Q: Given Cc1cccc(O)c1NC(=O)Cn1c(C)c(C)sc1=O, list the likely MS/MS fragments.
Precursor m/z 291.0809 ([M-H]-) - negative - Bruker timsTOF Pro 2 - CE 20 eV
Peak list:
m/z 291.0804 intensité 1.00,
m/z 273.0713 intensité 0.07,
m/z 168.0122 intensité 0.11,
m/z 162.0557 intensité 0.04,
m/z 148.0405 intensité 0.91,
m/z 146.0614 intensité 0.03,
m/z 140.0170 intensité 0.06,
m/z 128.0177 intensité 0.31,
m/z 122.0616 intensité 0.80
CCS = 165.6
